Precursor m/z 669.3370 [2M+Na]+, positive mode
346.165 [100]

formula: C18H21N5O
instrument: Bruker timsTOF Pro 2
collision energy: 20/40/60 eV combined
ccs: 248.3
